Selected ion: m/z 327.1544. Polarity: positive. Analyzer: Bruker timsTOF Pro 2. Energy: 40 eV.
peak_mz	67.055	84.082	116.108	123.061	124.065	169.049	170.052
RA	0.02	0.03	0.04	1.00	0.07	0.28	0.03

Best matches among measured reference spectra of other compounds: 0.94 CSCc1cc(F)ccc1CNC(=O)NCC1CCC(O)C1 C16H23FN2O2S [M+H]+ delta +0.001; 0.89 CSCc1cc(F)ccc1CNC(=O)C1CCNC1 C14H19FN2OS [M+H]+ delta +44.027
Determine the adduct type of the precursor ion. [M+H]+
Candidate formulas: C18H27ClOS (0.0 ppm), C24H19F (+0.1 ppm), C10H23ClN6O4 (+0.6 ppm), C16H23FN2O2S (+2.1 ppm), C11H24ClFN6S (+4.8 ppm); 43 CHNOPSFCl formulas within 10 ppm
Formula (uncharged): C16H23FN2O2S
Assigned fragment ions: 169.049 C9H10FS+; 123.061 C8H8F+; 116.108 C6H14NO+; 84.082 C5H10N+
Which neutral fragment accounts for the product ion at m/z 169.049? C7H14N2O2
Give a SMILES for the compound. COC1CCC(NC(=O)NCc2ccc(F)cc2CSC)C1
